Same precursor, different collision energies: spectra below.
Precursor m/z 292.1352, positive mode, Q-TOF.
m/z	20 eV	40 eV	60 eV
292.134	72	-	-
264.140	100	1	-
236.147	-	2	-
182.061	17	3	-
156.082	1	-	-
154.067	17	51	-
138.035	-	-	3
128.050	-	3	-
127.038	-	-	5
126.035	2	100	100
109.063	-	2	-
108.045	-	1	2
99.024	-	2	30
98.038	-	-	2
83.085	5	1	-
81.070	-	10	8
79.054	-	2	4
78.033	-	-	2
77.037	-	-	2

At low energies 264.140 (C15H19FNO2+) dominates the spectrum; 126.035 (C6H5FNO+) does so at high energies.
{"adduct": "[M+H-H2O]+", "fragments": "264.140 C15H19FNO2+; 182.061 C9H9FNO2+; 154.067 C8H9FNO+; 126.035 C6H5FNO+; 81.070 C6H9+", "formula": "C16H20FNO4", "smiles": "CCOc1ccc(NC(=O)C2CCCC(C(=O)O)C2)c(F)c1"}
